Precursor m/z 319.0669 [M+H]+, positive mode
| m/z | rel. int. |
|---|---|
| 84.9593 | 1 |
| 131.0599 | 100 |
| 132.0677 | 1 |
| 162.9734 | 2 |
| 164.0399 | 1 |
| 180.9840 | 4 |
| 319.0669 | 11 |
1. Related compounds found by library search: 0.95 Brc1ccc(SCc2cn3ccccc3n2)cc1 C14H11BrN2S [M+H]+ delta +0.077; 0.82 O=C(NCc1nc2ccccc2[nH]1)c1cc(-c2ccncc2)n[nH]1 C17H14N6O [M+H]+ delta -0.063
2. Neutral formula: C16H15ClN2OS
3. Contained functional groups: thioether, benzene ring, imidazole, aryl chloride
4. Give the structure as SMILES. Clc1ccc(OCCSCc2nc3ccccc3[nH]2)cc1
5. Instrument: Orbitrap ID-X
6. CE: NCE 30
